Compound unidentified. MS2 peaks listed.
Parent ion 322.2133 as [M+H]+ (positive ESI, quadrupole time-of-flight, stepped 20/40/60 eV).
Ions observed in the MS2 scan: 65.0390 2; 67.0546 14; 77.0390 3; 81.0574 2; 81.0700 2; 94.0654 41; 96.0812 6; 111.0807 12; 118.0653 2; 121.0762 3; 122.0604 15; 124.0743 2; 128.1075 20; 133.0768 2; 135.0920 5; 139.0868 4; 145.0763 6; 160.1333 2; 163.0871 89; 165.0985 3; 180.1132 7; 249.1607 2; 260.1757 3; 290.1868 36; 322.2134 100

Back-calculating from [M+H]+, 322.2133 - 1.0073 yields a neutral mass of 321.2060 Da.
Mass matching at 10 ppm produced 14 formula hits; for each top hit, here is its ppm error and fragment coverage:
C10H27N9OS +0.3 ppm, 51%
C17H27N3O3 +2.4 ppm, 98%
C11H28N7O2P +5.6 ppm, 52%
C10H24FN9O2 +7.2 ppm, 52%
Given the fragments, C17H27N3O3 is the most plausible formula (+2.4 ppm; RDBE 6).
Product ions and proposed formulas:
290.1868 C16H24N3O2+, loss of methanol (CH4O)
163.0871 C9H11N2O+, loss of C8H17NO2
128.1075 C7H14NO+, loss of C10H14N2O2
122.0604 C7H8NO+, loss of C10H20N2O2
111.0807 C7H11O+, loss of C10H17N3O2
94.0654 C6H8N+, loss of C11H20N2O3
67.0546 C5H7+, loss of C12H21N3O3
Cleavage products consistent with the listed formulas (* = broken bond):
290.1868 *C1(C(C)NC(=O)c2cnc(C)nc2C(C)C)CCOCC1
163.0871 *C(=O)c1cnc(C)nc1C(C)C
128.1075 *NC(C)C1(*)CCOCC1
111.0807 *C(C)C1(*)CCOCC1
In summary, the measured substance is COC1(C(C)NC(=O)c2cnc(C)nc2C(C)C)CCOCC1, of composition C17H27N3O3.
